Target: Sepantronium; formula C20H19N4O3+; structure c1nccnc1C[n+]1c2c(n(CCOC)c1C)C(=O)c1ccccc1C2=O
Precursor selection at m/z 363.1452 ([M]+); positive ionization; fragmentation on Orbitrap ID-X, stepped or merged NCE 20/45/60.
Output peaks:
strong (>30%): 59.049 66.034 93.044 111.055 305.104 363.145
medium (5-30%): 42.034 287.093
weak (<5%): 52.018 236.082 264.077
